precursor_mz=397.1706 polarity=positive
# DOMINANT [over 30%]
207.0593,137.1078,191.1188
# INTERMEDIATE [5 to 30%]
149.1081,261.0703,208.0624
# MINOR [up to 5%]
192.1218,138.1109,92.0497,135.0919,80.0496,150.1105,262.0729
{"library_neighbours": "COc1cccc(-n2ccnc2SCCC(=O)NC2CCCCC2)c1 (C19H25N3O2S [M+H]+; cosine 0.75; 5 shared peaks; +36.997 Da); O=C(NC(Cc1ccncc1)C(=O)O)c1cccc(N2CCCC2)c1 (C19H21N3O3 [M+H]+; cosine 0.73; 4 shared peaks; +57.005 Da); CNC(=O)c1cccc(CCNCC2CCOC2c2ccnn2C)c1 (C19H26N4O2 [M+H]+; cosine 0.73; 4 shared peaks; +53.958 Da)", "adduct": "[M+H]+", "formula": "C21H24N4O2S", "fragments": "207.0593 C10H11N2OS+; 191.1188 C11H15N2O+; 137.1078 C8H13N2+", "rdbe": "12", "smiles": "CCN(Cc1ccccn1)C(=O)CCn1cnc2sc3c(c2c1=O)CCCC3", "instrument": "Bruker timsTOF Pro 2", "collision_energy": "40 eV", "ccs": "189.9"}
